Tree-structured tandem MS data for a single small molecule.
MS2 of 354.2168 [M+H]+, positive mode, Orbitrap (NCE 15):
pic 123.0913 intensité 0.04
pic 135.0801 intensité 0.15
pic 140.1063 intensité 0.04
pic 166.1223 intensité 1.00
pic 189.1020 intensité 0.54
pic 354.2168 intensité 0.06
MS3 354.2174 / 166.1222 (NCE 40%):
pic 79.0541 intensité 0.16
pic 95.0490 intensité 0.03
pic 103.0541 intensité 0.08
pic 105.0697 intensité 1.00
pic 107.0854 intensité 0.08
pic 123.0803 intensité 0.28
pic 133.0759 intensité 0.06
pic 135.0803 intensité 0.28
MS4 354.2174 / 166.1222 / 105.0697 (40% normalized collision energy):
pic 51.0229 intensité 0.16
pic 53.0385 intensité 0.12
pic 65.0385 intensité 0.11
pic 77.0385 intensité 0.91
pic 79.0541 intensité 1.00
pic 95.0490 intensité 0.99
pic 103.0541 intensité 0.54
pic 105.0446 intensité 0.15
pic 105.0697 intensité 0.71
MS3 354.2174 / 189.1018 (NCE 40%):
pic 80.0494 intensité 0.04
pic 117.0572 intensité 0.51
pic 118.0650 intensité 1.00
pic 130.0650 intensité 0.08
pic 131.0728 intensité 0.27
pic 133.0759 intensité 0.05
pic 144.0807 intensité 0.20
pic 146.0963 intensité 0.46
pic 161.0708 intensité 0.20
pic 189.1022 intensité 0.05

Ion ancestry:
C21H28N3O2+, minus C11H12N2O gives C10H16NO+, minus C2H7NO gives C8H9+
C21H28N3O2+, minus C10H15NO gives C11H13N2O+
Which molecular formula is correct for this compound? C21H27N3O2. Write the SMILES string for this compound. COc1ccc(C)cc1CN(C)C(=O)NCC1(c2ccccn2)CCC1.
